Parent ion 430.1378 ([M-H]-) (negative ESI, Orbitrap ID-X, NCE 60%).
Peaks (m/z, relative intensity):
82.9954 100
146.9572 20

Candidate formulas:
C20H25N5O2S2 (+0.3 ppm), C12H18F5N9O3 (-0.5 ppm), C12H26F4N3O7P (+1.5 ppm), C17H18FN9O4 (-3.5 ppm); 90 CHNOPSFCl formulas within 5 ppm
Best-fit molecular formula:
C20H25N5O2S2
Structural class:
Pyridines and derivatives
Report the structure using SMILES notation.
O=S(=O)(c1cccs1)N1CCCC2(C1)Nc1cccnc1N=C2NC1CCCC1
What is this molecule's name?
(Chimeric precursor selection)
